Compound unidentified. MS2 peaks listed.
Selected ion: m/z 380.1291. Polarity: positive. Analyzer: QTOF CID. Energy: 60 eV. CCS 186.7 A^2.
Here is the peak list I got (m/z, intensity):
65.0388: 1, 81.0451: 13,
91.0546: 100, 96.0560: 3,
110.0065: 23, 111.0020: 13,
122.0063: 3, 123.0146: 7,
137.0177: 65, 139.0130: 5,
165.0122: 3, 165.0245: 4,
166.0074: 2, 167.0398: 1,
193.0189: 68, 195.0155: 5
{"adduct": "[M+H]+", "formula": "C18H17N7OS", "groups": "urea; benzene ring; pyrazole; thiazole", "smiles": "c1ccccc1CN(Cc1cc[nH]n1)C(=O)Nc1c[nH]nc1-c1nccs1"}
